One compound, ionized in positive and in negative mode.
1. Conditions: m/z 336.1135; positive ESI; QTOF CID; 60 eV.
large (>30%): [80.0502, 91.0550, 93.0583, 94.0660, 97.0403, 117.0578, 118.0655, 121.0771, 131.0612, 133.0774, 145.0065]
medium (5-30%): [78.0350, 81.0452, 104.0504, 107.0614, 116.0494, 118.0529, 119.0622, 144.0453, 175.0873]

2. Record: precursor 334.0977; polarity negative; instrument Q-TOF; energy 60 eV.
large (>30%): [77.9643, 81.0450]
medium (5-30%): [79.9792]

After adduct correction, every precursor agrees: 335.1062 from 336.1135 as [M+H]+, 335.1050 from 334.0977 as [M-H]-.
Which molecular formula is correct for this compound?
C14H17N5O3S
Which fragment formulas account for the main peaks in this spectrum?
from the [M+H]+ precursor, 133.0774 C8H9N2+; 131.0612 C8H7N2+; 121.0771 C7H9N2+; 118.0655 C8H8N+; 117.0578 C8H7N+
Resolved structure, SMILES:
CN1C(=O)CC(NS(=O)(=O)c2cnn(C)c2)C1c1cccnc1
Molecule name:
1-methyl-N-[(2S,3R)-1-methyl-5-oxo-2-(pyridin-3-yl)pyrrolidin-3-yl]-1H-pyrazole-4-sulfonamide
